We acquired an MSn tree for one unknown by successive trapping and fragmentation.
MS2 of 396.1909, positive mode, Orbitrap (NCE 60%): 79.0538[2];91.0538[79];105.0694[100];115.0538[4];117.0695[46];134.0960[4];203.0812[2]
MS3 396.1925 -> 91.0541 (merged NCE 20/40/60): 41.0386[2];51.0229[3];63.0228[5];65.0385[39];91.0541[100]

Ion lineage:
C22H26N3O4+ -(C15H19N3O4)-> C7H7+
{"adduct": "[M+H]+", "formula": "C22H25N3O4", "smiles": "O=C(CC1NC(=O)N(CCc2ccccc2)C1=O)NC(CO)Cc1ccccc1"}
